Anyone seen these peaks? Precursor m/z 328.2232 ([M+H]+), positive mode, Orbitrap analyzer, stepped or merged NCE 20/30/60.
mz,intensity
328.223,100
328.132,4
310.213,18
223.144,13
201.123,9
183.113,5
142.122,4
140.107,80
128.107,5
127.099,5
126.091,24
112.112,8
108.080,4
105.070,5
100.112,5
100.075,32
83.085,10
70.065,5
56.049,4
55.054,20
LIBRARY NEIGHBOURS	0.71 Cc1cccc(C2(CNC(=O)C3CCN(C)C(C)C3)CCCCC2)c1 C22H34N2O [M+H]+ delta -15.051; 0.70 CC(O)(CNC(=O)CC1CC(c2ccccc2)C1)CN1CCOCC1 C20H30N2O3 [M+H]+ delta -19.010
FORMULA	C16H29N3O4
GROUPS	amide; alcohol; tertiary amine; piperidine; morpholine
SMILES	CC1CCN(C(=O)C(=O)NCC(C)(O)CN2CCOCC2)CC1
